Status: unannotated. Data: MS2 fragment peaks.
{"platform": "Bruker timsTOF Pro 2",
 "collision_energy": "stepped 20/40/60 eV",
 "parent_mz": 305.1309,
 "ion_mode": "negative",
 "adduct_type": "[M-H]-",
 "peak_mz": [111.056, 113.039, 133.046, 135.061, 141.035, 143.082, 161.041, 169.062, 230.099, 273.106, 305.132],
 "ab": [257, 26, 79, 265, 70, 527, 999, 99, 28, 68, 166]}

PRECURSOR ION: C16H18FN2O3-
FRAGMENTS: 169.062 C7H9N2O3-, 161.041 C10H6FO-, 143.082 C6H11N2O2-, 135.061 C9H8F-, 111.056 C5H7N2O-
FORMULA: C16H19FN2O3
GROUPS: amide, methoxy, benzene ring, pyrrolidine, aryl fluoride
SMILES: COC1CC(C(N)=O)N(C(=O)CC=Cc2ccc(F)cc2)C1
